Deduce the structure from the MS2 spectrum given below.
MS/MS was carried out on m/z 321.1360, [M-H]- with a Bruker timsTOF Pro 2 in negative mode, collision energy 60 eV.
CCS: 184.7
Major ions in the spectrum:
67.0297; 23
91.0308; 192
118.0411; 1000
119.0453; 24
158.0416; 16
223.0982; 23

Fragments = 118.0411 C6H4N3-
Formula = C18H18N4O2
Rdbe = 12
Smiles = O=C(Nc1ccc(Cc2nnc3ccccn23)cc1)C1CCCO1
